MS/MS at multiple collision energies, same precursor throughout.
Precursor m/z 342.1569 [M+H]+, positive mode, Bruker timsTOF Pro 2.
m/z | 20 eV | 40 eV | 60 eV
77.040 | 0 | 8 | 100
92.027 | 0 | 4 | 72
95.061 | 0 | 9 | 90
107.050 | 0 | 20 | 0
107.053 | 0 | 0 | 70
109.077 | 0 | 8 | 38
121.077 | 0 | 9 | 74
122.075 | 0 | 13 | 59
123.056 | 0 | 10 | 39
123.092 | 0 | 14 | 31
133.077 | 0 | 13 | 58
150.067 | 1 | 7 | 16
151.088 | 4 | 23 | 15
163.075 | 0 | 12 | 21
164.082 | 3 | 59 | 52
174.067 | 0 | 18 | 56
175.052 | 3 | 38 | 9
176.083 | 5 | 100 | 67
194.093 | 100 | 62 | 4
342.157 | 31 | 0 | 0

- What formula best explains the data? C17H19N5O3
- Structure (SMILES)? COc1cccc(-c2noc(NC3CCOC3c3nccn3C)n2)c1
